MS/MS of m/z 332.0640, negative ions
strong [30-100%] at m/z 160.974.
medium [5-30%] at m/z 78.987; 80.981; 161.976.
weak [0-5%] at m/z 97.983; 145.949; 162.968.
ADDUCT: [M-H]-
CANDIDATE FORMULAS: C13H19NO5S2 (+2.4 ppm), C13H14ClF2N3O3 (+6.3 ppm), C18H17Cl2NO (+7.7 ppm); 82 CHNOPSFCl formulas within 10 ppm
FORMULA: C13H19NO5S2
SMILES: CC(C)CN(CCC(=O)O)C(=O)c1ccc(S(C)(=O)=O)s1
INSTRUMENT: Bruker timsTOF Pro 2
COLLISION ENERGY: 40 eV
CCS: 177.1
